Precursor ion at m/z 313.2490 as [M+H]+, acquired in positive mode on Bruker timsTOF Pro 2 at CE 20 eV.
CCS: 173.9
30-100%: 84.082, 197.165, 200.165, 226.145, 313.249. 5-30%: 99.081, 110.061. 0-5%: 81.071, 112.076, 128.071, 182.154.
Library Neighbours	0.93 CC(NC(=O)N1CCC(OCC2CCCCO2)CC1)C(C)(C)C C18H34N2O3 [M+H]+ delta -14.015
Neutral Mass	312.2413
Formula	C17H32N2O3
Fragments	226.145 C12H20NO3+; 200.165 C11H22NO2+; 197.165 C11H21N2O+; 128.071 C6H10NO2+; 110.061 C6H8NO+; 99.081 C6H11O+; 84.082 C5H10N+
Smiles	CCC(CC)NC(=O)N1CCC(OCC2CCCCO2)CC1
